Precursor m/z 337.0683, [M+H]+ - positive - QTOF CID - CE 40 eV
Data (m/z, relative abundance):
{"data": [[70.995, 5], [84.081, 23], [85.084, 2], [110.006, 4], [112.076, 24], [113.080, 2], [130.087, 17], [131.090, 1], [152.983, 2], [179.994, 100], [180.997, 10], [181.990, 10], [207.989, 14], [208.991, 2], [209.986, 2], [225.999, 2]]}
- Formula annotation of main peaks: 179.994 C8H6NS2+, 112.076 C6H10NO+, 84.081 C5H10N+
- Which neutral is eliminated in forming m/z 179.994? C7H11NO3
- what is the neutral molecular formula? C15H16N2O3S2
- Index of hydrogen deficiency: 9
- What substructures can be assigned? carboxylic acid, amide, piperidine, thiophene, thiazole
- Elucidated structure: O=C(O)C1CCCN(C(=O)Cc2csc(-c3cccs3)n2)C1
